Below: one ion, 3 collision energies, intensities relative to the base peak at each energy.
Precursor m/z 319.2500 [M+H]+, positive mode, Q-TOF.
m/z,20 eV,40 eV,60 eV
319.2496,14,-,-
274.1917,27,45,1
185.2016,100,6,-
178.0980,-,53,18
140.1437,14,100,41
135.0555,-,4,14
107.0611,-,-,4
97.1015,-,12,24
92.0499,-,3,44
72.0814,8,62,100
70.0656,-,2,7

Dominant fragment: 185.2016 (C11H25N2+) at low energy, 72.0814 (C4H10N+) at high energy.
{"fragments": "274.1917 C16H24N3O+, 185.2016 C11H25N2+, 178.0980 C9H12N3O+, 140.1437 C9H18N+, 135.0555 C7H7N2O+, 97.1015 C7H13+, 92.0499 C6H6N+, 72.0814 C4H10N+", "formula": "C18H30N4O", "smiles": "CN(C)CCN(CC1CCCCC1)C(=O)NCc1ccncc1"}
